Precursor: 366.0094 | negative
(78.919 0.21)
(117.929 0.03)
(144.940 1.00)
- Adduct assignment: [M-H]-
- Determine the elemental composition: C14H14BrN3O4
- Annotated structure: O=C(O)C1CCCN1C(=O)c1ccc(Cn2cc(Br)cn2)o1
- Instrument: Bruker timsTOF Pro 2
- CE: 60 eV
- CCS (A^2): 183.6
